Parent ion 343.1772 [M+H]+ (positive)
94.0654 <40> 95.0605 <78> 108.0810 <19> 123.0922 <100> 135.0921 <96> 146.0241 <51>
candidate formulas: C11H22N10OS (+0.1 ppm), C15H31FO3S2 (+0.2 ppm), C18H22N4O3 (+2.1 ppm), C12H24F2N4O5 (-4.5 ppm), C13H23ClN8O (+4.6 ppm); 23 CHNOPSFCl formulas within 5 ppm
formula: C18H22N4O3
rdbe: 10
smiles: CCOC(=O)c1ccc(NC(=O)N2CCC(c3cnn(C)c3)C2)cc1
instrument: Orbitrap ID-X
collision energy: NCE 60
